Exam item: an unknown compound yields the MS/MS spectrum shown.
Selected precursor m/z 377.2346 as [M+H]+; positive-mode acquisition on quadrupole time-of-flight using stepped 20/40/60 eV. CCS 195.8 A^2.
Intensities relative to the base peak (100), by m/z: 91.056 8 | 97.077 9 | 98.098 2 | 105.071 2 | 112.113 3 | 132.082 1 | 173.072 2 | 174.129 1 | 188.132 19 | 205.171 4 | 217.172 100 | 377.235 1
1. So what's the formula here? C23H28N4O
2. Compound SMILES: c1cccc(CN2CCN(CCc3nc4ccccc4c(=O)[nH]3)CC2CC)c1
